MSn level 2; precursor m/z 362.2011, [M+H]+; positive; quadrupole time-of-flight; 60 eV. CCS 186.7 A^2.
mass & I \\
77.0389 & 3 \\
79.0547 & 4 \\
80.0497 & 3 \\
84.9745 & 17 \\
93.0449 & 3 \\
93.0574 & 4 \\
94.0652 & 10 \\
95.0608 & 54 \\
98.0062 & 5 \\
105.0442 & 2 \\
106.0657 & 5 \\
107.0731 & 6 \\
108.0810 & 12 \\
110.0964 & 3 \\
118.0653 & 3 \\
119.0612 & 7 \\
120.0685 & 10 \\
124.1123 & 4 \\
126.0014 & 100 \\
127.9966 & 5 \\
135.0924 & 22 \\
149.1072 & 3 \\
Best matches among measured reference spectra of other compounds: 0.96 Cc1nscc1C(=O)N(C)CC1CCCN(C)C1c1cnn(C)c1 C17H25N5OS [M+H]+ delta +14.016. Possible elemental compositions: C18H27N5OS (+0.5 ppm), C13H27F4N5S (+4.1 ppm), C12H27ClF3N7 (-8.4 ppm); 38 CHNOPSFCl formulas within 10 ppm. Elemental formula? C18H27N5OS. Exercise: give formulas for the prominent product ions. 135.0924 C8H11N2+; 126.0014 C5H4NOS+; 95.0608 C5H7N2+. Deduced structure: C1(CN(C)C(=O)c2csnc2C)CCCN(CC)C1c1cnn(C)c1.
